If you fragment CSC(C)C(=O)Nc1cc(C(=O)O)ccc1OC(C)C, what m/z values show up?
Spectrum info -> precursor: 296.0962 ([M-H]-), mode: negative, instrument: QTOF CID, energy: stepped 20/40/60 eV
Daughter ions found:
ion at 107.038, 100 / ion at 108.046, 69 / ion at 118.031, 3 / ion at 134.025, 9 / ion at 146.026, 9 / ion at 150.093, 69 / ion at 152.036, 6 / ion at 160.041, 10 /
ion at 161.049, 43 / ion at 162.056, 6 / ion at 163.064, 18 / ion at 178.015, 8 / ion at 194.028, 4 / ion at 194.082, 4 / ion at 204.104, 15 / ion at 209.052, 73 /
ion at 252.107, 100 / ion at 253.042, 6 / ion at 254.048, 5 / ion at 296.097, 92
CCS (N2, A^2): 250.6
